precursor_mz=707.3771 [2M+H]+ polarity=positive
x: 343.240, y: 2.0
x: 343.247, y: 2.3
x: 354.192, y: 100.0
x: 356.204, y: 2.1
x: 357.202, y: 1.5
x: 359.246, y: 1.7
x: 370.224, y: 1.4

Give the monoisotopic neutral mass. 353.1852. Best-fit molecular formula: C19H23N5O2. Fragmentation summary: 354.192 C19H24N5O2+. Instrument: Bruker timsTOF Pro 2. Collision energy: 20 eV. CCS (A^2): 259.5.
